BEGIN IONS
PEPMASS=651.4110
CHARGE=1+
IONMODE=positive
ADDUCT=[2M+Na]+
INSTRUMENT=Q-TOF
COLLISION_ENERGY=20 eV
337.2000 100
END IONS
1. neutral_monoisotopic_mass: 314.2107
2. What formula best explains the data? C18H26N4O
3. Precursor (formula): C36H52N8NaO2+
4. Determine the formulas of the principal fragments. 337.2000 C18H26N4NaO+
